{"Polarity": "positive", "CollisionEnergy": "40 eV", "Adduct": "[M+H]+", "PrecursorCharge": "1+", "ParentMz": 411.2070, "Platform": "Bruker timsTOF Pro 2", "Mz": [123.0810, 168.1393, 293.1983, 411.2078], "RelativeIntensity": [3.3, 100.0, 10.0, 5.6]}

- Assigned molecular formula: C19H30N4O4S
- Which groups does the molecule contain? amide, sulfone, tertiary amine, piperidine, pyrazole
- Compound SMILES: Cc1cc(NC(=O)CN2CCCC3(CCOCC3)C2)n(C2CCS(=O)(=O)C2)n1
